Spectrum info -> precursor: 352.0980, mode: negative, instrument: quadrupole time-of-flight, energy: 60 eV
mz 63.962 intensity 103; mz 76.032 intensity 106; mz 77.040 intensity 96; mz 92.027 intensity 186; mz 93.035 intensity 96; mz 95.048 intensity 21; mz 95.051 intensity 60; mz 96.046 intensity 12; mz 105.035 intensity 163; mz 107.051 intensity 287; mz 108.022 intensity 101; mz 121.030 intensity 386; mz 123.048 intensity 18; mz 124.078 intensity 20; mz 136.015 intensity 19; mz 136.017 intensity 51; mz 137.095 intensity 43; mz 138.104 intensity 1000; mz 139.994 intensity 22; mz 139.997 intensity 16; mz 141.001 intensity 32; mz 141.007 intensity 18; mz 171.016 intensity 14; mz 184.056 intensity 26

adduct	[M-H]-
formula	C15H19N3O5S
smiles	CCCCc1cc(NS(=O)(=O)c2ccc(OC)c(C(=O)O)c2)[nH]n1
